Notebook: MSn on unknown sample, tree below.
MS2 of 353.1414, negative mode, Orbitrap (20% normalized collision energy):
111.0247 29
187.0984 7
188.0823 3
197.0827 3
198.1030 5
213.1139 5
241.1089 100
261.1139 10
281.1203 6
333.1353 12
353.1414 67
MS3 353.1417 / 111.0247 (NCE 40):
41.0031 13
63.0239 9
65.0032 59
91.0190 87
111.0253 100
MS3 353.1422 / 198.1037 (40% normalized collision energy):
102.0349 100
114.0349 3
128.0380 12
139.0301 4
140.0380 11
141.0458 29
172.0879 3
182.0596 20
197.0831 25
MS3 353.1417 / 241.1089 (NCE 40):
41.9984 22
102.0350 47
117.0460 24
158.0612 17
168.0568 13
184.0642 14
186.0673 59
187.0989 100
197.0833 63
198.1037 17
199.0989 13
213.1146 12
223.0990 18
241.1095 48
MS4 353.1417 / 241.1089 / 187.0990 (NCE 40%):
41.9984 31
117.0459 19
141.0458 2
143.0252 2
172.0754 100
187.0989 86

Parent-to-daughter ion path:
C19H18FN4O2-, minus C13H14N4O gives C6H4FO-
C19H18FN4O2-, minus C6H5FO gives C13H13N4O-, minus C3H2O gives C10H11N4-
ADDUCT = [M-H]-
FORMULA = C19H19FN4O2
SMILES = CCc1nc(-c2ccccc2NC(=O)C(C)Oc2ccccc2F)n[nH]1
